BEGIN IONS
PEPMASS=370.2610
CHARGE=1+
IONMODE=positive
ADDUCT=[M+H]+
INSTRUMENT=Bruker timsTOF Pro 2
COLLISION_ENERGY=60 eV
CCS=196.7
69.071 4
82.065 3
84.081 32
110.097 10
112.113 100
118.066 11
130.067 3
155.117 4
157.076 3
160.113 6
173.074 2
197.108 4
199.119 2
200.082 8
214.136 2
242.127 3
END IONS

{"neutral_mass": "369.2529", "fragments": "112.113 C7H14N+, 110.097 C7H12N+, 84.081 C5H10N+", "diagnostic_ions": "84.081 = tetrahydropyridinium (piperidine type)", "formula": "C21H31N5O", "groups": "tertiary amine; urea; benzene ring; piperidine; pyrazole", "smiles": "CCN1CCC(NC(=O)Nc2cnn(-c3ccccc3C)c2C(C)C)CC1"}
